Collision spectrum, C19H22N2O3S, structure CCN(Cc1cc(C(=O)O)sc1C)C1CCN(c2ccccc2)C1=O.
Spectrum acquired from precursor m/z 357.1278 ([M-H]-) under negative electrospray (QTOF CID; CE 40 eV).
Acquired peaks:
#Mass	intensity [%]
132.0815	100
160.0751	38
97.0108	19
92.0495	12
128.0490	10
160.0806	9
201.0974	7
109.0118	6
110.0248	5
108.0440	4
130.0663	4
201.1043	4
132.0443	4
92.0527	4
158.0612	3
116.0498	3
CCS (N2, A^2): 186.3
